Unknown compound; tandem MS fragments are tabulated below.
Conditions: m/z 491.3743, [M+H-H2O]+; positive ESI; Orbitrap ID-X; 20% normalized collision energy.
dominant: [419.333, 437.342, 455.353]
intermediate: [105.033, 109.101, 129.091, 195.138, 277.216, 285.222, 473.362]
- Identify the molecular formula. C30H52O6
- Is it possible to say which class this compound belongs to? Lipids and lipid-like molecules > Prenol lipids > Triterpenoids
- Putative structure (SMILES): CC(C)(O)C(O)CCC(CO)C1CCC2(C)C3=C(CC(O)C12C)C1(C)CC(O)C(O)C(C)(C)C1CC3
- Which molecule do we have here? Fasciculol C
